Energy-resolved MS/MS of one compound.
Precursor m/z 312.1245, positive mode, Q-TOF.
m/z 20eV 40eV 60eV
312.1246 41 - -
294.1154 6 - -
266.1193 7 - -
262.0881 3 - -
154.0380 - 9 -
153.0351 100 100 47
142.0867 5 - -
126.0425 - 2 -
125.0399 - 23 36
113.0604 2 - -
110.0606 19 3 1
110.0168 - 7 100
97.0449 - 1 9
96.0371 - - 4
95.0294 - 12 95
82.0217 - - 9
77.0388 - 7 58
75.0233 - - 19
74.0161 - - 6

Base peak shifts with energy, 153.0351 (C8H6FO2+) first, then 110.0168 (C6H3FO+) at the top of the ramp.
Adduct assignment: [M+H]+
What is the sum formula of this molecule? C15H18FNO5
What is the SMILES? COCC1(C(=O)O)CCN(C(=O)c2cccc(OC)c2F)C1
